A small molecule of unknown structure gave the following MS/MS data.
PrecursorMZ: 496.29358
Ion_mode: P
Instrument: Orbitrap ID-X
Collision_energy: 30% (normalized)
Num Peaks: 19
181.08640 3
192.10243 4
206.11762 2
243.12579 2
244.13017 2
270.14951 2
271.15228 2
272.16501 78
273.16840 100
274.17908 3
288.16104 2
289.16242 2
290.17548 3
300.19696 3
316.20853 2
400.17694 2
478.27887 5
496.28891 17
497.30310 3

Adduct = [M]+
Formula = C29H40N2O5
Class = Emetine alkaloids
Name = challenge-213
Smiles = CCC1C[N+]2([O-])CCc3cc(OC)c(OC)cc3C2CC1CC1NCCc2cc(OC)c(OC)cc21
